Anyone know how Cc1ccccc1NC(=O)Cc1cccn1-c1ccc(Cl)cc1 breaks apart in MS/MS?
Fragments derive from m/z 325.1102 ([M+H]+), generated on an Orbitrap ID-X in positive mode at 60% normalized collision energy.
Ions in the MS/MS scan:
mz,intensity
96.0441,3
108.0805,7
154.0649,19
155.0726,100
190.0416,36
